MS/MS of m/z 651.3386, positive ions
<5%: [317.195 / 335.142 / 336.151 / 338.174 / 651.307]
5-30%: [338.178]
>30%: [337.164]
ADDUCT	[2M+Na]+
NEUTRAL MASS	314.1743
FORMULA	C17H22N4O2
PRECURSOR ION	C34H44N8NaO4+
FRAGMENTS	337.164 C17H22N4NaO2+
INSTRUMENT	Bruker timsTOF Pro 2
COLLISION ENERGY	20/40/60 eV combined
CCS	241.7
